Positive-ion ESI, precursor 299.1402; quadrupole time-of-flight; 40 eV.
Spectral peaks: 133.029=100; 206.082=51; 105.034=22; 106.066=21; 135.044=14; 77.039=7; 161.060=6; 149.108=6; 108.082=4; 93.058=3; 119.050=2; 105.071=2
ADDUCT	[M+H]+
NEUTRAL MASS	298.1317
FORMULA	C17H18N2O3
GROUPS	carboxylic acid, tertiary amine, benzene ring, pyridine
SMILES	O=C(O)c1cccc2c1OCCN(CCc1cccnc1)C2
